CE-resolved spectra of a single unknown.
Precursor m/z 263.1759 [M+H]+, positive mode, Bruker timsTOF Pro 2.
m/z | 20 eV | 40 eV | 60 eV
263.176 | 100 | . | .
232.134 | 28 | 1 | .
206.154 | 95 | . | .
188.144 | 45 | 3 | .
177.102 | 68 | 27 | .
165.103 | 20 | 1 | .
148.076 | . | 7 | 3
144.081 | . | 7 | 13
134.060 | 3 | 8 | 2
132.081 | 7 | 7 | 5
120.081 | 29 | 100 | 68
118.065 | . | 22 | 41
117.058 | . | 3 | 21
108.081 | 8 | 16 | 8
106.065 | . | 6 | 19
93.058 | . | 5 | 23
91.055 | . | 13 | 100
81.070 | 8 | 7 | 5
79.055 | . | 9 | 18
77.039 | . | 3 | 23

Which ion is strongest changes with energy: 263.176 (C15H23N2O2+) at the low end, 91.055 (C7H7+) at the high end.
fragments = 232.134 C14H18NO2+, 206.154 C13H20NO+, 188.144 C13H18N+, 177.102 C10H13N2O+, 165.103 C9H13N2O+, 144.081 C10H10N+, 120.081 C8H10N+, 118.065 C8H8N+
formula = C15H22N2O2
smiles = CNC(=O)c1cccc(NCC2CCCOC2)c1C
